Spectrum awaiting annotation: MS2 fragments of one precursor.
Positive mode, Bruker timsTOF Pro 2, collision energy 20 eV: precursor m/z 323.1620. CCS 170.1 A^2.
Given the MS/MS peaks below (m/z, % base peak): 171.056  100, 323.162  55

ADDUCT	[M+H]+
FORMULA	C17H18N6O
SMILES	C1Cn2c(CC)nnc2CN1C(=O)c1ccccc1-n1cccn1
NAME	1-(2-{3-ethyl-5H,6H,7H,8H-[1,2,4]triazolo[4,3-a]pyrazine-7-carbonyl}phenyl)-1H-pyrazole
